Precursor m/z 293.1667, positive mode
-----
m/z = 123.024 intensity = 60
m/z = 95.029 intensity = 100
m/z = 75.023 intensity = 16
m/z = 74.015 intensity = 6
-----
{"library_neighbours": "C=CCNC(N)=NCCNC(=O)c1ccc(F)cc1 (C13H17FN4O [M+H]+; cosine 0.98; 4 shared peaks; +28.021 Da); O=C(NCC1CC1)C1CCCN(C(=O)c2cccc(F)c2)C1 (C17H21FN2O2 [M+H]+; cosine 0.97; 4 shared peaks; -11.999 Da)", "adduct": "[M+H]+", "neutral_mass": "292.1587", "formula": "C16H21FN2O2", "precursor_ion": "C16H22FN2O2+", "fragments": "123.024 C7H4FO+; 95.029 C6H4F+; 75.023 C6H3+; 74.015 C6H2+", "smiles": "CCC(C)C(=O)N1CCN(C(=O)c2ccc(F)cc2)CC1", "instrument": "Bruker timsTOF Pro 2", "collision_energy": "60 eV", "ccs": "171.9"}
